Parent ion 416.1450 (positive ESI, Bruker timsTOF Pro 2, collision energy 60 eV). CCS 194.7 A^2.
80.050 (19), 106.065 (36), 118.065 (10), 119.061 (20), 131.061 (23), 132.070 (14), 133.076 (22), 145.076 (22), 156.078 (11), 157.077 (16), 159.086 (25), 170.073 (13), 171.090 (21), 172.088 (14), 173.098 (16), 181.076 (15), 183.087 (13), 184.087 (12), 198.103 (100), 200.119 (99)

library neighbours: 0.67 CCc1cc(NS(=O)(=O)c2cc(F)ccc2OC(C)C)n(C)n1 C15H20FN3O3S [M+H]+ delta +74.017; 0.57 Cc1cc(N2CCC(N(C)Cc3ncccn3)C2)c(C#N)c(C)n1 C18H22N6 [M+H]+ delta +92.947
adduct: [M+H]+
formula: C21H22FN3O3S
fragments: 200.119 C12H14N3+, 198.103 C12H12N3+, 181.076 C12H9N2+, 157.077 C10H9N2+, 145.076 C9H9N2+
rdbe: 12
smiles: CC(C)Oc1ccc(F)cc1S(=O)(=O)Nc1cc(C2CC2)nn1-c1ccccc1
